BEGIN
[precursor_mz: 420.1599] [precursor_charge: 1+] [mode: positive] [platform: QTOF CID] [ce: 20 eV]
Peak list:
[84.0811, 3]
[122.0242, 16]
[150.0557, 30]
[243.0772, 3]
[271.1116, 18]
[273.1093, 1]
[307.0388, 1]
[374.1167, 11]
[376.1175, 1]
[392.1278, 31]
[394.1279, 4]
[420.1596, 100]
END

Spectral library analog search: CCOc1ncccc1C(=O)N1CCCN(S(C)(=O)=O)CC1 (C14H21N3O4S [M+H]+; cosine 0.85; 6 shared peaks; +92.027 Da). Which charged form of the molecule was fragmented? [M+H]+. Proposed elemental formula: C20H25N3O5S. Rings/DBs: 10. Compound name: 2-ethoxy-N-[4-methoxy-3-(piperidine-1-sulfonyl)phenyl]pyridine-3-carboxamide. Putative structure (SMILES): c1cc(OC)c(S(=O)(=O)N2CCCCC2)cc1NC(=O)c1cccnc1OCC.
